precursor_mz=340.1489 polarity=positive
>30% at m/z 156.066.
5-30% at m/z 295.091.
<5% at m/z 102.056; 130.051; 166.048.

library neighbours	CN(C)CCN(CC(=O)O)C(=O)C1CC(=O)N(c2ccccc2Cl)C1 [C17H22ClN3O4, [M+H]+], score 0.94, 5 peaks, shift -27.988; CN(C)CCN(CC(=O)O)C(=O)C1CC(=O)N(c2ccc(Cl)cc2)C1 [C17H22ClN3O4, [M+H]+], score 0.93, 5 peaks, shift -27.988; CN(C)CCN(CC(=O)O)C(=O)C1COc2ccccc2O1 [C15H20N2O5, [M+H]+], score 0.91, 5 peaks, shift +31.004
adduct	[M+H]+
formula	C13H20F3N3O4
groups	carboxylic acid; amide; lactam; tertiary amine; trifluoromethyl
smiles	C(=O)(C1CC(=O)N(CC(F)(F)F)C1)N(CCN(C)C)CC(=O)O
name	2-{N-[2-(dimethylamino)ethyl]-1-[5-oxo-1-(2,2,2-trifluoroethyl)pyrrolidin-3-yl]formamido}acetic acid
instrument	Bruker timsTOF Pro 2
collision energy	40 eV
ccs	169.3
